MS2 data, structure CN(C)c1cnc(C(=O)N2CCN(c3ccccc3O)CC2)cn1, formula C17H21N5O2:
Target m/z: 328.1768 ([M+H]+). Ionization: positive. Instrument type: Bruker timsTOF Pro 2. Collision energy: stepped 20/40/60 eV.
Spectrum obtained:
msms:
  80.0373: 26  # C4H4N2+
  95.0612: 78  # C5H7N2+
  122.0721: 19  # C6H8N3+
  150.0671: 100  # C7H8N3O+
  193.1091: 6  # C9H13N4O+
  328.1770: 23  # C17H22N5O2+
